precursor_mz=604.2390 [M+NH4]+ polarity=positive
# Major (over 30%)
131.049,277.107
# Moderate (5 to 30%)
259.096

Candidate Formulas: C30H34O12 (+0.3 ppm), C21H40Cl2F4N6S2 (-3.0 ppm), C19H36F2N2O16 (+3.2 ppm), C22H38F4O11S (-3.3 ppm), C24H36F2O14 (-3.6 ppm); 351 CHNOPSFCl formulas within 5 ppm
Formula: C30H34O12
Precursor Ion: C30H38NO12+
Fragments: 277.107 C15H17O5+; 259.096 C15H15O4+; 131.049 C9H7O+
Class: Cinnamic acid esters
Smiles: CC1OC(OCC2OC(OC(=O)C=Cc3ccccc3)C(O)C(O)C2O)C(O)C(OC(=O)C=Cc2ccccc2)C1O
Instrument: Orbitrap ID-X
Collision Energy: NCE 20%
